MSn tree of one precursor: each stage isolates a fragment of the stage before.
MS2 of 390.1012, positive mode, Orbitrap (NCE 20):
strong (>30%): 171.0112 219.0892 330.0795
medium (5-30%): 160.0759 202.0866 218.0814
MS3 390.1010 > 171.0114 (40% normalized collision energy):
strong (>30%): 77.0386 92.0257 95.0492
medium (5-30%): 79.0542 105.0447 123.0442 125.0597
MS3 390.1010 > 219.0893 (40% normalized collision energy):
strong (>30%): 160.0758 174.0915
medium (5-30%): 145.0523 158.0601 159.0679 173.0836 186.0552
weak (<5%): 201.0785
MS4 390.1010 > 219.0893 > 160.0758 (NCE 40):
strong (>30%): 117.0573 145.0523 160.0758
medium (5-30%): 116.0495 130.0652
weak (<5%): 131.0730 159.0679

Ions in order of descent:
C19H20NO6S+ -(C12H13NO3)-> C7H7O3S+
C19H20NO6S+ -(C7H7O3S)-> C12H13NO3+ -(C2H3O2)-> C10H10NO+
ADDUCT: [M+H]+
FORMULA: C19H19NO6S
CLASS: Indoles and derivatives / Indolyl carboxylic acids and derivatives
NAME: Indeglitazar
SMILES: COc1ccc(S(=O)(=O)n2cc(CCC(=O)O)c3cc(OC)ccc32)cc1
